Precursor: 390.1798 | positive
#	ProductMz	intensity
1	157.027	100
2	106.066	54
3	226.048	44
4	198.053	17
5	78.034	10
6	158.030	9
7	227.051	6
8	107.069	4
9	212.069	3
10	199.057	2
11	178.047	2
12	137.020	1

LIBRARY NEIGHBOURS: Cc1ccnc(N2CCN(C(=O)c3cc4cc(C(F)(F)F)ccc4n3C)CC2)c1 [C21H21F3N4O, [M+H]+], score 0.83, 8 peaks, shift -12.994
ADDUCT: [M+H]+
FORMULA: C21H22F3N3O
GROUPS: amide, benzene ring, pyridine, indole, trifluoromethyl
SMILES: CCCN(CCc1ccccn1)C(=O)c1cc2cc(C(F)(F)F)ccc2n1C
INSTRUMENT: Bruker timsTOF Pro 2
COLLISION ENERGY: 60 eV
CCS: 196.4
